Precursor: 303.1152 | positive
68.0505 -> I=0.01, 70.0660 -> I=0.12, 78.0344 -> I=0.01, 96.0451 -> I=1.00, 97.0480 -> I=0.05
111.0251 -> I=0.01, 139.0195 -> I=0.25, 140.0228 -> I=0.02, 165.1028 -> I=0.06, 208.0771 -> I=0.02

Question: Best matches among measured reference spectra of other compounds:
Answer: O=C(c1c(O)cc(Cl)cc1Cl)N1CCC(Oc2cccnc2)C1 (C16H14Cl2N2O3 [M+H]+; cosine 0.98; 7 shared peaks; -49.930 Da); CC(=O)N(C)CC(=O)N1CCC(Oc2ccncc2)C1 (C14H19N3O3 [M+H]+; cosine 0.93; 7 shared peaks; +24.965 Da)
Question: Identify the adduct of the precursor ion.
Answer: [M+H]+
Question: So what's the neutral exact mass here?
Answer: 302.1067
Question: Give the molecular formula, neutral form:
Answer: C16H15FN2O3
Question: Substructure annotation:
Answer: amide, phenol, benzene ring, pyridine, pyrrolidine, aryl fluoride
Question: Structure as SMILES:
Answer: O=C(c1ccc(F)cc1O)N1CCC(Oc2cccnc2)C1
Question: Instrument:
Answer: Bruker timsTOF Pro 2
Question: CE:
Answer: 40 eV
Question: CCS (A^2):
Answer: 165.1
